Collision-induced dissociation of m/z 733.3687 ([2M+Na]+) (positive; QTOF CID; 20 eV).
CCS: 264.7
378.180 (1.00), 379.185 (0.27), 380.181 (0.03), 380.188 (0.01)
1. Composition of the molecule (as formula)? C20H25N3O3
